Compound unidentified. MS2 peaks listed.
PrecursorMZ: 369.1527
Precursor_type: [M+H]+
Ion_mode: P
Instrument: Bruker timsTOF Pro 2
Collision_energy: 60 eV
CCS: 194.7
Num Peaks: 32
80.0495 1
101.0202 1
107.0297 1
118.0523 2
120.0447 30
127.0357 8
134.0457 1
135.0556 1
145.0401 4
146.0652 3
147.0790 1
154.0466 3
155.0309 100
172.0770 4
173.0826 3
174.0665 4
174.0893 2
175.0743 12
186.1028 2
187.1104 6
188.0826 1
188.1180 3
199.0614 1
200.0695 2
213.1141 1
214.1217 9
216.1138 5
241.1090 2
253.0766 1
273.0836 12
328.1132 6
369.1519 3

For [M+H]+ the neutral molecule weighs 369.1527 - 1.0073 = 368.1454.
Mass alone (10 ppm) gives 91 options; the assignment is C20H18F2N4O, error +1.5 ppm, RDBE 13.
Consistent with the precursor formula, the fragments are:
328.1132 C17H14F2N4O+, loss of C3H5
155.0309 C8H5F2O+, loss of C12H14N4
154.0466 C8H6F2N+, loss of C12H13N3O
127.0357 C7H5F2+, loss of C13H14N4O
120.0447 C7H6NO+, loss of C13H13F2N3
Portions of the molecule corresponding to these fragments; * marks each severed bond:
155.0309 *C(=O)c1c(F)cc(C)cc1F
127.0357 *c1c(F)cc(C)cc1F
120.0447 *C(=O)Nc1ccc(*)cc1
The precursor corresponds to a C20H18F2N4O species with structure Cc1cc(F)c(C(=O)Nc2ccc(-c3nnc4n3CCCC4)cc2)c(F)c1.
